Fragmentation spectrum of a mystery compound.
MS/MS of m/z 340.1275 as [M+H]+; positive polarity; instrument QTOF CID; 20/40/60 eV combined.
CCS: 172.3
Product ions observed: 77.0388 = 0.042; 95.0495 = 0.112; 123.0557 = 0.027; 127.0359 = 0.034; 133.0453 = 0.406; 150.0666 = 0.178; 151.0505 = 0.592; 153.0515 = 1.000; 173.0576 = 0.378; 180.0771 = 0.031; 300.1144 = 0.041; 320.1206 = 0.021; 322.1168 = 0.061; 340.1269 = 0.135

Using [M+H]+, the arithmetic 340.1275 - 1.0073 gives 339.1202 Da for M.
The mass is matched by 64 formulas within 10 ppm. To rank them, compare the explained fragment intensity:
C16H16F3N3O2 +2.2 ppm, 84%
C13H17F4N3O3 -1.1 ppm, 83%
C7H18F4N7O2P +1.9 ppm, 78%
Top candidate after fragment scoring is C16H16F3N3O2 at +2.2 ppm with RDBE 9.
Working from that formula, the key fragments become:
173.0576 C9H8F3+, loss of C7H9N3O2
153.0515 C9H7F2+, loss of C7H10FN3O2
151.0505 C7H7N2O2+, loss of C9H10F3N
150.0666 C7H8N3O+, loss of C9H9F3O
133.0453 C9H6F+, loss of C7H11F2N3O2
Fragmentation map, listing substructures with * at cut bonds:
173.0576 *CCc1ccc(C(F)(F)F)cc1
151.0505 *C(=O)c1c(C)c(C)n[nH]c1=O
These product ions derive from Cc1n[nH]c(=O)c(C(=O)NCCc2ccc(C(F)(F)F)cc2)c1C, molecular formula C16H16F3N3O2.
